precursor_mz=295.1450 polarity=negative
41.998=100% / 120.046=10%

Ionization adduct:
[M-H]-
Candidate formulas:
C18H20N2O2 (-0.7 ppm), C15H24ClF3 (+1.4 ppm), C13H21ClN6 (+2.2 ppm), C11H20N8S (-3.0 ppm); 13 CHNOPSFCl formulas within 5 ppm
Best-fit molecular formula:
C18H20N2O2
Which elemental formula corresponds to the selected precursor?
C18H19N2O2-
What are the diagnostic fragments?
41.998 = cyanate
Groups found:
amide, benzene ring
SMILES:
CCNC(=O)C(Cc1ccccc1)NC(=O)c1ccccc1
Which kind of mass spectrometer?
Orbitrap ID-X
Collision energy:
NCE 60%
